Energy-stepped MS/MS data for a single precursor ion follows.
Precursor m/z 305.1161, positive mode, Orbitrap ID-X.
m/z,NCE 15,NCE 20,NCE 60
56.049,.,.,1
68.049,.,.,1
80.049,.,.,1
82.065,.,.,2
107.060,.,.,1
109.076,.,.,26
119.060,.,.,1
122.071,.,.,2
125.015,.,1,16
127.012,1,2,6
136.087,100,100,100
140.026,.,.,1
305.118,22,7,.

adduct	[M+H]+
fragments	136.087 C7H10N3+; 125.015 C7H6Cl+; 109.076 C6H9N2+
formula	C15H17ClN4O
smiles	C1Cc2c(cnn2C)C(C(=O)NCc2ccc(Cl)cc2)N1
